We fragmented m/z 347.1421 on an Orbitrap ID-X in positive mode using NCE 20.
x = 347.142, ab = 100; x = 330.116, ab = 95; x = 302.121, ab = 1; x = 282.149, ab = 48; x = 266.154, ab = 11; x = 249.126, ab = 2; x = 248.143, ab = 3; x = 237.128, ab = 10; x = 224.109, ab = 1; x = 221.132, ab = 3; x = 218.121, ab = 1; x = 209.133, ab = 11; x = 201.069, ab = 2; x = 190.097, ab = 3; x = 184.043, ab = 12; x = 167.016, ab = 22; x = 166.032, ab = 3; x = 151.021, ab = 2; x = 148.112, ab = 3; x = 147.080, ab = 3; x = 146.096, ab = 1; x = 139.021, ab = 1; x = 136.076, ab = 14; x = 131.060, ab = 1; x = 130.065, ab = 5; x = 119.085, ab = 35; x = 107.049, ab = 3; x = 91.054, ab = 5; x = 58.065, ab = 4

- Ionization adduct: [M+H]+
- What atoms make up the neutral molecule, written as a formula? C18H22N2O3S
- Calculated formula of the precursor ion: C18H23N2O3S+
- What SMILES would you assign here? CCC(C(=O)NCCc1ccc(S(N)(=O)=O)cc1)c1ccccc1
